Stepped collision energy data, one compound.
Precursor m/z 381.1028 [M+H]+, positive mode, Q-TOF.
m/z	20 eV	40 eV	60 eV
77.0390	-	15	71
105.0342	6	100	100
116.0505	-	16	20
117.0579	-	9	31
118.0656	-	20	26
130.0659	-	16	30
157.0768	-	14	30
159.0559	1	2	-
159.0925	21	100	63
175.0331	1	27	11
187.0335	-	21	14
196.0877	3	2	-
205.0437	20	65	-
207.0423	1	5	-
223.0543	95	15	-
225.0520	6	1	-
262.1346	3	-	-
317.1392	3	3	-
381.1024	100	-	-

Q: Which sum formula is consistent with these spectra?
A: C19H16N4O3S
Q: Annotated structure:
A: Cc1ccccc1-n1ccnc1S(=O)(=O)Cc1noc(-c2ccccc2)n1
